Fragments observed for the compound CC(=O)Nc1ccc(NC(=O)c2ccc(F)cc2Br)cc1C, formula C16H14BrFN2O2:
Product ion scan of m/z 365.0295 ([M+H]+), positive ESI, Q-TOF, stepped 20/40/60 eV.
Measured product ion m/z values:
strong (>30%): 172.940 [C6H3BrF+] 200.935 [C7H3BrFO+] 365.031 [C16H15BrFN2O2+]
medium (5-30%): 94.022 [C6H3F+] 106.065 [C7H8N+] 121.077 [C7H9N2+] 132.045
weak (<5%): 124.076 148.075 [C9H10NO+] 163.087 227.074 [C14H10FNO+] 305.993 [C14H10BrFNO+] 323.018 [C14H13BrFN2O+] 347.019 [C16H13BrFN2O+]
CCS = 179.1
